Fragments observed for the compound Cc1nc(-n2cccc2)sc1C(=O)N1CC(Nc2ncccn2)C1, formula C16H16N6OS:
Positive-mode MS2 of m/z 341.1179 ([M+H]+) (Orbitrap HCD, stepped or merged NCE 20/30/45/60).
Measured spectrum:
peak,mass/charge,RelativeIntensity
1,341.1180,100
2,191.0272,63
3,184.1331,11
4,177.0769,18
5,170.1174,13
6,163.0323,38
7,152.0815,4
8,151.0975,3
9,134.0710,47
10,122.0057,23
11,120.0554,4
12,119.0602,9
13,110.0962,3
14,108.0553,8
15,107.0602,3
16,106.0397,5
17,97.0394,9
18,96.0553,4
19,70.9948,8
20,55.0541,2
